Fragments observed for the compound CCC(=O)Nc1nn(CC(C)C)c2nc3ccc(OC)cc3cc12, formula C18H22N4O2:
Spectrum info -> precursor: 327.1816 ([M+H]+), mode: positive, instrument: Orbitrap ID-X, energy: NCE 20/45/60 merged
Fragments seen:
dominant (>30%): 215.0926, 327.1813
intermediate (5-30%): 172.0741, 187.0863, 200.0690, 253.1084, 271.1193, 271.1554
minor (<5%): 198.0660
